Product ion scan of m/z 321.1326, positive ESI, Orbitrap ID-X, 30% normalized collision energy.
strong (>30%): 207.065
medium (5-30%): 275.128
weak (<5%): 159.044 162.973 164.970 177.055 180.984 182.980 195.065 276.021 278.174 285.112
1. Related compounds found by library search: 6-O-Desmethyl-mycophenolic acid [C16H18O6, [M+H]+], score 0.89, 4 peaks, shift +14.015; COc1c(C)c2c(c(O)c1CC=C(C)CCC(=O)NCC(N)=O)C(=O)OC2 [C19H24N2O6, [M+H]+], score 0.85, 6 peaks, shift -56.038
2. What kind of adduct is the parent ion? [M+H]+
3. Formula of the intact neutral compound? C17H20O6
4. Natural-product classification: Polyketides > Cyclic polyketides > Phthalide derivatives
5. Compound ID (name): mycophenolic acid
6. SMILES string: COc1c(C)c2c(c(O)c1CC=C(C)CCC(=O)O)C(=O)OC2
7. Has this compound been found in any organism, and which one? Penicillium griseofulvum, Penicillium brevicompactum, among others
